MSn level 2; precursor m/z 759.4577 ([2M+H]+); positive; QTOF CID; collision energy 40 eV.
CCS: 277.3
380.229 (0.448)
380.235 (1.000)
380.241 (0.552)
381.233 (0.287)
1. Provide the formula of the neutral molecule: C23H29N3O2
